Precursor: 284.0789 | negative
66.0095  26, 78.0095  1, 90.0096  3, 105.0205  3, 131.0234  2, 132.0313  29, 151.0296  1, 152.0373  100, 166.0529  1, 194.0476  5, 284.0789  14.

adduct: [M-H]-
candidate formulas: C13H19NO2S2 (+1.6 ppm), C8H12ClN9O (+3.0 ppm), C10H12FN5O4 (-4.1 ppm); 15 CHNOPSFCl formulas within 5 ppm
formula: C10H12FN5O4
fragments: 152.0373 C5H3FN5-, 132.0313 C5H2N5-
neutral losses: C5H8O4 (an anhydropentose) to 152.0373
groups: alcohol, imidazole, pyrimidine, aryl fluoride
smiles: Nc1nc(F)nc2c1ncn2C1OC(CO)C(O)C1O
name: Fludarabine
instrument: Orbitrap ID-X, MSn scans merged into one pseudo-MS2
collision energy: NCE 20/30/40/60 merged
